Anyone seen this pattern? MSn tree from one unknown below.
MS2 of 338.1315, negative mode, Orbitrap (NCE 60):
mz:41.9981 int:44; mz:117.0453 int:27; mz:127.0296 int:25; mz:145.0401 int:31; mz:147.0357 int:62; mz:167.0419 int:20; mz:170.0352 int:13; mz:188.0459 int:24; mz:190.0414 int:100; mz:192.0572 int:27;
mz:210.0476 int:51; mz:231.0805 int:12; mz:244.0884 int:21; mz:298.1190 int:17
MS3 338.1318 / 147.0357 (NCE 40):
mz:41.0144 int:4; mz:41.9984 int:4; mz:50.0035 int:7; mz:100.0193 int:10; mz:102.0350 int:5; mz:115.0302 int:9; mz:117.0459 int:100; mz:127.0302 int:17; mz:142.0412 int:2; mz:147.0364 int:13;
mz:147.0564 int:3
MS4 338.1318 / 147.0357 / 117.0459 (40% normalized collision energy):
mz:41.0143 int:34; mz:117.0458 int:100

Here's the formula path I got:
C16H18F2N3O3-, minus C8H14FNO3 gives C8H4FN2-
Adduct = [M-H]-
Formula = C16H19F2N3O3
Smiles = O=C(NC1(CCO)CCOCC1)c1cccc2[nH]c(C(F)F)nc12
Name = 2-(difluoromethyl)-N-[4-(2-hydroxyethyl)oxan-4-yl]-1H-1,3-benzodiazole-4-carboxamide
